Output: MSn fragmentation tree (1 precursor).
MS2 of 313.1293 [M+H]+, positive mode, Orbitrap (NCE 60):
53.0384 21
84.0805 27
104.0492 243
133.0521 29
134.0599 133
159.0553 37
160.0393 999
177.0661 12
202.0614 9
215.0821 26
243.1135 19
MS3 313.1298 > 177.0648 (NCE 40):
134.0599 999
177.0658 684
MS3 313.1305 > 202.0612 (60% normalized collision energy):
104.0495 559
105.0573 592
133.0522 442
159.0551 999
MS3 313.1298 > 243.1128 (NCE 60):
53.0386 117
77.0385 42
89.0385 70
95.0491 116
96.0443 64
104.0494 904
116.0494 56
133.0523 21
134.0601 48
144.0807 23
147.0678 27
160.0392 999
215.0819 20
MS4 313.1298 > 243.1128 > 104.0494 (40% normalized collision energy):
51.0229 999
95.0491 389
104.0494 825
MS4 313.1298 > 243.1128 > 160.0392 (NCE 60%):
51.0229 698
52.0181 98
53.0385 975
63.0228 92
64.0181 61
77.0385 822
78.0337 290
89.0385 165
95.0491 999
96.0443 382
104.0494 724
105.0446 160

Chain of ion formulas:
C16H17N4O3+ -(C7H8N2O)-> C9H9N2O2+
C16H17N4O3+ -(C2H2N2O)-> C14H15N2O2+ -(C7H9NO2)-> C7H6N+
C16H17N4O3+ -(C2H2N2O)-> C14H15N2O2+ -(C5H9N)-> C9H6NO2+
formula: C16H16N4O3
smiles: n1conc1C1CCCCN1C(=O)c1cc2nc(C)ccc2o1
